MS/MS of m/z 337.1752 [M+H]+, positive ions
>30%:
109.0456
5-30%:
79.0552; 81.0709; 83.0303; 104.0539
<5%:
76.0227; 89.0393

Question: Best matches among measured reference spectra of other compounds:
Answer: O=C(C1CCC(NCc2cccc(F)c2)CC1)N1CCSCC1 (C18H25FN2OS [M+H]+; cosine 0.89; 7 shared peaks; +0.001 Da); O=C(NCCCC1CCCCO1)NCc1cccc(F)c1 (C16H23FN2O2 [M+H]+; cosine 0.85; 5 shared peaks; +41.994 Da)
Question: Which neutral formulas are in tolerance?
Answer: C11H25N6O4P (+1.3 ppm), C18H25FN2OS (+2.3 ppm), C10H24ClF3N6O (+8.0 ppm), C17H33ClS2 (-9.8 ppm); 40 CHNOPSFCl formulas within 10 ppm
Question: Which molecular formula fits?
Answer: C18H25FN2OS
Question: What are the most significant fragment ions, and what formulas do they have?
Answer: 109.0456 C7H6F+; 104.0539 C4H10NS+; 81.0709 C6H9+
Question: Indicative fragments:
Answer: 109.0456 = fluorobenzyl
Question: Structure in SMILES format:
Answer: O=C(C1CCC(NCc2ccc(F)cc2)CC1)N1CCSCC1
Question: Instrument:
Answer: Bruker timsTOF Pro 2
Question: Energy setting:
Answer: 60 eV
Question: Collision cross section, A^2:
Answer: 183.1
